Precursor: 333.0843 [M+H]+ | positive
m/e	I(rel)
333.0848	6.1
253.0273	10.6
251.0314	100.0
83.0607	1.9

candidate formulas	C15H16N4OS2 (+1.4 ppm), C10H20O10S (-2.1 ppm), C13H21N2O2PS2 (-3.6 ppm), C13H16O10 (+8.1 ppm); 92 CHNOPSFCl formulas within 10 ppm
formula	C15H16N4OS2
smiles	Cc1cnn(CCc2nc3sc4c(c3c(=O)[nH]2)CCSC4)c1
instrument	Bruker timsTOF Pro 2
collision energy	20 eV
ccs	175.5
